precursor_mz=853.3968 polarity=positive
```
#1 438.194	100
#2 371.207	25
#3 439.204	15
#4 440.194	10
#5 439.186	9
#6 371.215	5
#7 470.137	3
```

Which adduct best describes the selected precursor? [2M+Na]+
Formula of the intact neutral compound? C21H29N5O2S
SMILES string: Cc1cccc(-n2c(SCCNC(=O)C3CCCC3)nnc2N2CCOCC2)c1
Instrument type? Bruker timsTOF Pro 2
CE: stepped 20/40/60 eV
Collision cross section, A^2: 288.2
